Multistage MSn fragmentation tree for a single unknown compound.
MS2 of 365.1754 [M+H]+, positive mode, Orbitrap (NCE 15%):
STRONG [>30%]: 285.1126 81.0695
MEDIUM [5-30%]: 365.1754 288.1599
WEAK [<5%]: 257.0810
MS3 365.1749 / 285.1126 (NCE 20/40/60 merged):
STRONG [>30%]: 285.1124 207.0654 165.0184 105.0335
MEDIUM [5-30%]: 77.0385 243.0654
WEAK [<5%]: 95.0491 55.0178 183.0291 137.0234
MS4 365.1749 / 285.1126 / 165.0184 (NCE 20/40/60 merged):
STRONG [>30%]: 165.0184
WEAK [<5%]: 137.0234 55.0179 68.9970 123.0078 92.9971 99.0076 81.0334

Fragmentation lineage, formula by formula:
C23H25O4+, minus C6H8 gives C17H17O4+
Molecular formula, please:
C23H24O4
Natural-product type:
Polyketides > Phloroglucinols
Propose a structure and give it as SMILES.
CC12CCC3C1C(c1c(cc(O)c(C(=O)c4ccccc4)c1O)O2)C3(C)C
Name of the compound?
Clusiacyclol A
What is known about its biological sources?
Clusia multiflora
